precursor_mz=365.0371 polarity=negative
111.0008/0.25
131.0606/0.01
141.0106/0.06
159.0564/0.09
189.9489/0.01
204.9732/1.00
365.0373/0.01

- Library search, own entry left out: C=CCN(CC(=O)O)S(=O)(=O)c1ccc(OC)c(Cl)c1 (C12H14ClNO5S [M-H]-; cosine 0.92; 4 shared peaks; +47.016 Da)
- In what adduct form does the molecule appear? [M-H]-
- Formula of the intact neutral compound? C16H15ClN2O4S
- Canonical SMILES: COc1ccc(S(=O)(=O)N2c3ccccc3NC(=O)C2C)cc1Cl
- Which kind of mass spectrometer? Bruker timsTOF Pro 2
- Which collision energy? stepped 20/40/60 eV
- CCS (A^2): 172.3
